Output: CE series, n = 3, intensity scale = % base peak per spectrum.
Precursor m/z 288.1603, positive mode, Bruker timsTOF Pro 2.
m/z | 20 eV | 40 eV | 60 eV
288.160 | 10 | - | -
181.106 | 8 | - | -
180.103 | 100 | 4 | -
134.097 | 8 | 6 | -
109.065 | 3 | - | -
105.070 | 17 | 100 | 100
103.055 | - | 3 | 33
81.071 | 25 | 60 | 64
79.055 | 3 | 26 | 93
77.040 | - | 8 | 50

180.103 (C10H14NO2+) dominates at low energy and 105.070 (C8H9+) at high energy.
Adduct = [M+H]+
Fragments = 180.103 C10H14NO2+, 105.070 C8H9+, 103.055 C8H7+, 81.071 C6H9+, 79.055 C6H7+, 77.040 C6H5+
Formula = C17H21NO3
Smiles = O=C(O)CN(CCc1ccccc1)C(=O)C1CC=CCC1
